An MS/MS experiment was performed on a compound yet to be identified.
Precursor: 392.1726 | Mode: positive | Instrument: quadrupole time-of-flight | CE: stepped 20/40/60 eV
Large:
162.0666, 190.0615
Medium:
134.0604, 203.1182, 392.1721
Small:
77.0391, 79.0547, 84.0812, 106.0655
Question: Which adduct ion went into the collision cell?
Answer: [M+H]+
Question: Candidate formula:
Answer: C21H21N5O3
Question: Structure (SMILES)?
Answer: C(=O)(Cc1c(C)[nH]c2ccnn2c1=O)N1CCC(Oc2cccc(C#N)c2)CC1
